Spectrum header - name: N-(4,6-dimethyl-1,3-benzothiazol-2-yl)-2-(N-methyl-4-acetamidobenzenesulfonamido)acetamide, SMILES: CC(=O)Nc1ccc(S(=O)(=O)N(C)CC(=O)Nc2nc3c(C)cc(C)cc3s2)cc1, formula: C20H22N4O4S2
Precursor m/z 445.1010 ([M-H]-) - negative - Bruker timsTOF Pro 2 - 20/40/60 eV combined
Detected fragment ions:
Tall (above 30% of base peak): 134.0613 198.0232 445.1012 | Medium (5-30%): 177.0495 246.0717 248.0872 | Short (below 5%): 92.0505 227.0493
